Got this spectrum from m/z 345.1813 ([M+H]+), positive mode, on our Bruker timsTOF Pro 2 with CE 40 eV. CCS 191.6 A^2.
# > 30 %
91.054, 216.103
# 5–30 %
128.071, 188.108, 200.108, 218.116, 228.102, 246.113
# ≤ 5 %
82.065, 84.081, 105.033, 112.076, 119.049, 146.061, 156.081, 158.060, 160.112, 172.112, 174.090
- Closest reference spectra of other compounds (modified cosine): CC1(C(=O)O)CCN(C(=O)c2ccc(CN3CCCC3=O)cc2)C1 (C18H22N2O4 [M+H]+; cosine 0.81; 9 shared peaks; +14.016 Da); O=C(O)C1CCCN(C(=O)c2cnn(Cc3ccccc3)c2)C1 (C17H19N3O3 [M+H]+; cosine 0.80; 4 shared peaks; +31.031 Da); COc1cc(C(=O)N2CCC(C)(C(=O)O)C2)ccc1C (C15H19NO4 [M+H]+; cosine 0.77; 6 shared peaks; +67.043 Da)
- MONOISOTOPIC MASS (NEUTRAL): 344.1736
- Possible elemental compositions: C19H24N2O4 (+1.2 ppm), C17H26F2N2OS (+1.8 ppm), C20H20N6 (-2.7 ppm), C19H27ClF2O (+6.3 ppm); 51 CHNOPSFCl formulas within 10 ppm
- Molecular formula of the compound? C19H24N2O4
- Fingerprint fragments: 91.054 = benzyl/tropylium, 84.081 = tetrahydropyridinium (piperidine type)
- In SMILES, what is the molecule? O=C(O)C1CCN(C(=O)c2ccc(CN3CCCCC3=O)cc2)CC1
